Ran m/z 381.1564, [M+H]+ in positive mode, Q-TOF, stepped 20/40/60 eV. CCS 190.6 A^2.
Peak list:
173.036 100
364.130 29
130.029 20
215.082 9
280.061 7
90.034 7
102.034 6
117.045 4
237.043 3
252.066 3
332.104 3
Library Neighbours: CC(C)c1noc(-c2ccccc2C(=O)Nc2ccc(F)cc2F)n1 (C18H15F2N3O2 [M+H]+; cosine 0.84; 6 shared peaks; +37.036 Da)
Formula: C20H20N4O4
Neutral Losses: H3N (ammonia) to 364.130
Smiles: c1cc(OC)c(NC(=O)c2ccccc2-c2nc(C(C)C)no2)cc1C(N)=O
